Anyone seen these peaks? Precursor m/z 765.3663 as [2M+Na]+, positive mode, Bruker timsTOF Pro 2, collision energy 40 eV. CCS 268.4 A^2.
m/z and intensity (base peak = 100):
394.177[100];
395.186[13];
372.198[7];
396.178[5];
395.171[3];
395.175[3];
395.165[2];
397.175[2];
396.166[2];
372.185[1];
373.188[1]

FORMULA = C17H29N3O4S
